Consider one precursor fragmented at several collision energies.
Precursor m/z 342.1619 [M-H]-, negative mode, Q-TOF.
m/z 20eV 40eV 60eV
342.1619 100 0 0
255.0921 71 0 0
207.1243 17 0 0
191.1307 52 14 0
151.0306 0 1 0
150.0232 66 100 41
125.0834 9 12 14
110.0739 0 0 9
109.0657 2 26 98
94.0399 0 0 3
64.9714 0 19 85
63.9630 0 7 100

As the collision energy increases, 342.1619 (C14H24N5O3S-) gives way to 63.9630 (O2S-) as the dominant ion.
- Identify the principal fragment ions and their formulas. 255.0921 C10H15N4O2S-, 191.1307 C10H15N4-, 150.0232 C4H8NO3S-, 125.0834 C5H9N4-, 64.9714 HO2S-, 63.9630 O2S-
- State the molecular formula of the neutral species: C14H25N5O3S
- What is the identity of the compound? 4-({1-[(5-ethyl-1H-1,2,4-triazol-3-yl)methyl]piperidin-3-yl}sulfonyl)morpholine
- Propose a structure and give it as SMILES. CCc1nc(CN2CCCC(S(=O)(=O)N3CCOCC3)C2)n[nH]1
